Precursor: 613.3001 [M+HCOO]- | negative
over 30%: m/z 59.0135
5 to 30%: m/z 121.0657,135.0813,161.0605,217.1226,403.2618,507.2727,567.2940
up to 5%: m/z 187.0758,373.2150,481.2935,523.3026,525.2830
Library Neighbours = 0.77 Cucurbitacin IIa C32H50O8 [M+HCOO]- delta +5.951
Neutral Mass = 568.3036
Formula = C33H44O8
Fragments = 567.2940 C33H43O8-, 135.0813 C9H11O-, 59.0135 C2H3O2-
Diagnostic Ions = 59.0135 = acetate or sugar cross-ring ion
Name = helvolic acid
Smiles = CC(=O)OC1CC2(C)C(CCC3C4(C)C=CC(=O)C(C)C4C(OC(C)=O)C(=O)C32C)C1=C(CCC=C(C)C)C(=O)O
Instrument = Orbitrap ID-X, MSn scans merged into one pseudo-MS2
Collision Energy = stepped or merged NCE 15/20/40/60
